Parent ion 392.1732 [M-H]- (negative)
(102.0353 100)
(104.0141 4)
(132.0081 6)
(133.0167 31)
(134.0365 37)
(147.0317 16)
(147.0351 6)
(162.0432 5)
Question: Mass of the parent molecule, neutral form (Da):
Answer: 393.1801
Question: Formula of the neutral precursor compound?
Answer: C21H23N5O3
Question: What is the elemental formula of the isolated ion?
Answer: C21H22N5O3-
Question: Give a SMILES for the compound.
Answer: COc1ccc(-c2nnn(CC(=O)NC3CCCc4ccccc43)n2)cc1OC
Question: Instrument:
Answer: Bruker timsTOF Pro 2
Question: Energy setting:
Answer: 60 eV
Question: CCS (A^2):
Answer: 203.0
